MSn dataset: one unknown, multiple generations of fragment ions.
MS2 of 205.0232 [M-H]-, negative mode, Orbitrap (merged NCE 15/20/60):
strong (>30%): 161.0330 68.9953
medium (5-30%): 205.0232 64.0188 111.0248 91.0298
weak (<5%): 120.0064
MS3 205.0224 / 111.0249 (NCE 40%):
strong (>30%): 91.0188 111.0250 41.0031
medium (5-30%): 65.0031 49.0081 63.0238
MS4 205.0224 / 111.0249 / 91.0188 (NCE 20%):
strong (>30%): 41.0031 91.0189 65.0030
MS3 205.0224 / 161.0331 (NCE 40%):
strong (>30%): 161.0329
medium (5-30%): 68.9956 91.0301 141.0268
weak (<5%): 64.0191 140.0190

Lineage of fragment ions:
C7H4F3N2O2-, minus CO2 gives C6H4F3N2-
formula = C7H5F3N2O2
smiles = c1(C(=O)O)cc(C)nc(C(F)(F)F)n1
